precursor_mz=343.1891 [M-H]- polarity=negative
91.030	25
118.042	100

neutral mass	344.1961
candidate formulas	C17H24N6O2 (+0.9 ppm), C22H26F2O (+3.5 ppm), C16H29ClN4O2 (-4.4 ppm), C11H29ClN6O4 (+7.2 ppm); 37 CHNOPSFCl formulas within 10 ppm
formula	C17H24N6O2
fragments	118.042 C6H4N3-
smiles	CC(C)(C)NC(=O)N1CCC(NC(=O)c2ccc3nncn3c2)CC1
instrument	Bruker timsTOF Pro 2
collision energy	60 eV
ccs	197.5
